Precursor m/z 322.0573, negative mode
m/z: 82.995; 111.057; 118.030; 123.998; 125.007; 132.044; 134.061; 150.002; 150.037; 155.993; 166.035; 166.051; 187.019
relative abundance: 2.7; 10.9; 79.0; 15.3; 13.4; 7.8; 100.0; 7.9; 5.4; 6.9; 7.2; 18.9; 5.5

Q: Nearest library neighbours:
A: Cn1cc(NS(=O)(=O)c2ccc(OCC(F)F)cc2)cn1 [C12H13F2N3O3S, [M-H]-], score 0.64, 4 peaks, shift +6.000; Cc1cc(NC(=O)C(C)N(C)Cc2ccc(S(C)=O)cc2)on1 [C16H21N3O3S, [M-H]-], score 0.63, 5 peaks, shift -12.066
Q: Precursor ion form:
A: [M-H]-
Q: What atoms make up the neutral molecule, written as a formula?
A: C15H17NO3S2
Q: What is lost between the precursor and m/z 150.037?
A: C7H8O3S
Q: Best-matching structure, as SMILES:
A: c1(S(C)=O)ccc(CN(C)Cc2csc(C(=O)O)c2)cc1
Q: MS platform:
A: Bruker timsTOF Pro 2
Q: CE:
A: 60 eV
Q: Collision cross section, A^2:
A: 170.4
